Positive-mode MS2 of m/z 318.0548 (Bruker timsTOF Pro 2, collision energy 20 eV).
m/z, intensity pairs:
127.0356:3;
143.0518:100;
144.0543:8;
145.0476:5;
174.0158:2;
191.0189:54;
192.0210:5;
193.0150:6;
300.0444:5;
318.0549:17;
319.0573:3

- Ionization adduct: [M+H]+
- Characteristic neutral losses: H2O (water) to 300.0444
- What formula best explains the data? C12H13F2N3OS2
- Tentative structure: CN(C)c1nc(CS(=O)Cc2c(F)cccc2F)ns1
